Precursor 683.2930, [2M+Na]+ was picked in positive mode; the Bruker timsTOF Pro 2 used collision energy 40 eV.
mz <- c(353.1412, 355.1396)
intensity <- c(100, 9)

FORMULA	C17H22N4OS
